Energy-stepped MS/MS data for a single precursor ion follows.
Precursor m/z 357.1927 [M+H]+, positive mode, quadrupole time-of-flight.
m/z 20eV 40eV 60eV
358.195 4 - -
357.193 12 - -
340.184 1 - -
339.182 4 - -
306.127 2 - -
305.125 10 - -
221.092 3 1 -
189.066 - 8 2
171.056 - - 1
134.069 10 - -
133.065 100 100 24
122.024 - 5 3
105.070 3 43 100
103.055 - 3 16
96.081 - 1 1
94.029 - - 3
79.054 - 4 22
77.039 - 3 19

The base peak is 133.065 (C9H9O+) when the collision energy is low and 105.070 (C8H9+) when it is high.
1. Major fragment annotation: 133.065 C9H9O+, 105.070 C8H9+, 103.055 C8H7+, 79.054 C6H7+, 77.039 C6H5+
2. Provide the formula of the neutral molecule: C19H24N4O3
3. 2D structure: Cc1noc(CN2CCCCC(NC(=O)c3cccc(C)c3C)C2=O)n1
4. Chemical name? 2,3-dimethyl-N-{1-[(3-methyl-1,2,4-oxadiazol-5-yl)methyl]-2-oxoazepan-3-yl}benzamide
